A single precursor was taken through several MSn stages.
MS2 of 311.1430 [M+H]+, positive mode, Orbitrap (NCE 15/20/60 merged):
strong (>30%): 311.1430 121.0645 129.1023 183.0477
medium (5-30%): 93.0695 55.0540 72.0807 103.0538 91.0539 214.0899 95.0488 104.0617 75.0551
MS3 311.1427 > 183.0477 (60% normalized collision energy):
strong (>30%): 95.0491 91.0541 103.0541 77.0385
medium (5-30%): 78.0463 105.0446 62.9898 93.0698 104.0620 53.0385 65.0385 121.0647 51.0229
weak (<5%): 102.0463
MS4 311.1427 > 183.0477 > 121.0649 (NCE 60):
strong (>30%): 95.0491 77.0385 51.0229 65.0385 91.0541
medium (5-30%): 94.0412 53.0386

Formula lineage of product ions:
C15H23N2O3S+ -(C6H12N2O)-> C9H11O2S+ -(CH2OS)-> C8H9O+
Formula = C15H22N2O3S
Smiles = C(=O)(NC1CCC1)N(C)C(C)c1ccc(S(C)(=O)=O)cc1
